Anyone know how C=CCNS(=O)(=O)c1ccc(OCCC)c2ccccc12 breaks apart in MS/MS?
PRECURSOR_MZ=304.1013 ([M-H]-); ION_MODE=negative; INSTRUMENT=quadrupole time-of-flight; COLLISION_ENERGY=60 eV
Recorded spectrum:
[<63.9618, 16.9>;<64.9700, 33.4>;<142.0427, 100.0>;<168.0463, 10.2>;<196.0773, 13.8>]
CCS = 175.1
